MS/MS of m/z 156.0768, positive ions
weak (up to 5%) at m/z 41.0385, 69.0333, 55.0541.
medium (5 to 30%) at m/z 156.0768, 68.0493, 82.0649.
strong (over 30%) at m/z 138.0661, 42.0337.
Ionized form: [M+H]+
Formulas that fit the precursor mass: C6H9N3O2 (+0.3 ppm)
Based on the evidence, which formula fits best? C6H9N3O2
Which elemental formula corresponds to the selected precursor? C6H10N3O2+
Major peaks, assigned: 138.0661 C6H8N3O+
Structural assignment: Cn1cc(CCC(=O)O)nn1
MS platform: Orbitrap ID-X, MSn scans merged into one pseudo-MS2
Collision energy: stepped or merged NCE 15/20/40/60
